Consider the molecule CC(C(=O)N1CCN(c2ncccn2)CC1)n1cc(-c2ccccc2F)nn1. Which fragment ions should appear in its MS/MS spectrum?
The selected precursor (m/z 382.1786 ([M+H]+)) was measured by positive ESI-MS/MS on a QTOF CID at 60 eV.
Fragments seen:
120.056  100.0,
96.056  70.8,
122.072  62.8 [C6H8N3+],
148.088  55.9,
108.056  48.8,
79.030  22.5,
146.072  15.2 [C8H8N3+],
149.085  12.4,
121.053  12.2,
134.072  11.6 [C7H8N3+],
68.050  9.6 [C4H6N+],
95.061  8.2 [C5H7N2+],
135.065  7.5 [C6H7N4+],
109.046  7.2 [C7H6F+],
133.064  6.8,
115.055  6.8
